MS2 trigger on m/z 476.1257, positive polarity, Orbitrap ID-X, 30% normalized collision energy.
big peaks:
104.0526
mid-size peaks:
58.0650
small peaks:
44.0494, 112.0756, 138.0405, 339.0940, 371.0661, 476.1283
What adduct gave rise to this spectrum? [M+H]+. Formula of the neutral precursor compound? C20H30ClN3O2S3. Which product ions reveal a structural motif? 58.0650 = dimethyliminium. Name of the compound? 6H05. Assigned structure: N(C)(C)CCSSCCNC(=O)C1CCN(C(=O)CSc2ccc(Cl)cc2)CC1.
